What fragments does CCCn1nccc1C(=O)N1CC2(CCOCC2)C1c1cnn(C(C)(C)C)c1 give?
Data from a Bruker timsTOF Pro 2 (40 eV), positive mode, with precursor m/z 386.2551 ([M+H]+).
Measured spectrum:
strong (>30%): 95.024 [C4H3N2O+] 165.103 [C9H13N2O+] 166.098 [C8H12N3O+]
medium (5-30%): 124.051 [C5H6N3O+] 137.071 [C7H9N2O+]
weak (<5%): 81.045 [C4H5N2+] 147.092 [C9H11N2+]
